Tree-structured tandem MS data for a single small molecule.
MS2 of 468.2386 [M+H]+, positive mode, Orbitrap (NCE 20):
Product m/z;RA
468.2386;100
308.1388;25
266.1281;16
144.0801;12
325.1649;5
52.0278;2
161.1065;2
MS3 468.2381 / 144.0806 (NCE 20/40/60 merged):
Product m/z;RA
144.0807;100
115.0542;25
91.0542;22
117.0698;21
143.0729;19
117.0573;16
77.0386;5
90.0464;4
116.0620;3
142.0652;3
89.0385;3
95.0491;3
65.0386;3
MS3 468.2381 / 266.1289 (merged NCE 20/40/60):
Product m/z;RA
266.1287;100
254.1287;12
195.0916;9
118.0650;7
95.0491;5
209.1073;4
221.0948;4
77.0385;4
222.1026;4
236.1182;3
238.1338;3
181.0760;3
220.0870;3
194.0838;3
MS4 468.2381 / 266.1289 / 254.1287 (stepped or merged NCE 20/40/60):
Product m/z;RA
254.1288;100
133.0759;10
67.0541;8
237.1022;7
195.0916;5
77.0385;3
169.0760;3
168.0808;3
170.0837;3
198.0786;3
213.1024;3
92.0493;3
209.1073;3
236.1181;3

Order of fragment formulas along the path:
C28H30N5O2+, minus C18H20N4O2 gives C10H10N+
C28H30N5O2+, minus C12H14N2O gives C16H16N3O+, minus C gives C15H16N3O+
{"formula": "C28H29N5O2", "smiles": "COc1nc2c(c(C)nn2-c2ccccc2)c(C)c1CCC(=O)NCCc1c[nH]c2ccccc12", "name": "N-[2-(1H-INDOL-3-YL)ETHYL]-3-{6-METHOXY-3,4-DIMETHYL-1-PHENYL-1H-PYRAZOLO[3,4-B]PYRIDIN-5-YL}PROPANAMIDE"}
